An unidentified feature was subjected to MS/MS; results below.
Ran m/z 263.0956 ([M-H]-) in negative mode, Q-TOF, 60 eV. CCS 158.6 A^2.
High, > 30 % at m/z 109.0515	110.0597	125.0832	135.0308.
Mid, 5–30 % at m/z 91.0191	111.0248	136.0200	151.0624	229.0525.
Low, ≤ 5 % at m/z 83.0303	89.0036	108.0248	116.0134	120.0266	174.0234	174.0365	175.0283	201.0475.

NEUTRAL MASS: 264.1023
PRECURSOR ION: C12H12FN4O2-
FRAGMENTS: 229.0525 C11H6FN4O-; 135.0308 C5H3N4O-; 125.0832 C5H9N4-; 110.0597 C6H8NO-; 109.0515 C4H5N4-
FORMULA: C12H13FN4O2
RDBE: 8
GROUPS: amide; phenol; benzene ring; aryl fluoride
SMILES: CC(C)c1nnc(NC(=O)c2cc(F)ccc2O)[nH]1
NAME: 5-fluoro-2-hydroxy-N-[5-(propan-2-yl)-4H-1,2,4-triazol-3-yl]benzamide
